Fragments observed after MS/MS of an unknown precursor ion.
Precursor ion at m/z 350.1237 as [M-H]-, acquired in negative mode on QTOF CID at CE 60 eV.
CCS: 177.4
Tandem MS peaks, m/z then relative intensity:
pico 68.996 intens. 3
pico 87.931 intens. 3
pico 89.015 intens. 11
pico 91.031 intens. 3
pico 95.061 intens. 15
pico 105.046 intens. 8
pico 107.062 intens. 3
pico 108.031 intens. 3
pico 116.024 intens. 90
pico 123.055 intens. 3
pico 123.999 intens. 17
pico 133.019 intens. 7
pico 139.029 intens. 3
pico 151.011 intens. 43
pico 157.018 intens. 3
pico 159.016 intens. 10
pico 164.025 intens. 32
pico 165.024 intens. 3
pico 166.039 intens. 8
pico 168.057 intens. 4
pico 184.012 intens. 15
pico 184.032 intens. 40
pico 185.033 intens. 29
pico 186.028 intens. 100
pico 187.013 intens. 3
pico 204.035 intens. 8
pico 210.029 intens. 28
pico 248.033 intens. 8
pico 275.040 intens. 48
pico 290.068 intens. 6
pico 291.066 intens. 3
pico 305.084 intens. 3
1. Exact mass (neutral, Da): 351.1307
2. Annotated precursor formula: C16H15F3N5O-
3. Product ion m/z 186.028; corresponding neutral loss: C9H12N2O
4. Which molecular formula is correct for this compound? C16H16F3N5O
5. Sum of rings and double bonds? 10
6. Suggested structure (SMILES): Cc1c(C2OCCC2Nc2nc(C(F)(F)F)ccc2C#N)cnn1C
